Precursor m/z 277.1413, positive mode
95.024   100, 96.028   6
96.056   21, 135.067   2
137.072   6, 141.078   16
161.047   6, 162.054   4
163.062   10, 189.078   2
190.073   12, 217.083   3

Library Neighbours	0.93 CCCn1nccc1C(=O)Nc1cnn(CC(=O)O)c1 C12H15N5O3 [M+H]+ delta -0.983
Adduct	[M+H]+
Neutral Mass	276.1335
Candidate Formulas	C7H19F3N6S (-1.4 ppm), C12H16N6O2 (+2.0 ppm), C16H20O4 (-7.7 ppm); 20 CHNOPSFCl formulas within 10 ppm
Formula	C12H16N6O2
Precursor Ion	C12H17N6O2+
Fragments	190.073 C8H8N5O+; 141.078 C5H9N4O+; 137.072 C7H9N2O+; 96.056 C4H6N3+; 95.024 C4H3N2O+
Groups	amide; pyrazole
Smiles	CC(C)n1nccc1C(=O)Nc1cnn(CC(N)=O)c1
Instrument	Bruker timsTOF Pro 2
Collision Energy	40 eV
Ccs	159.1
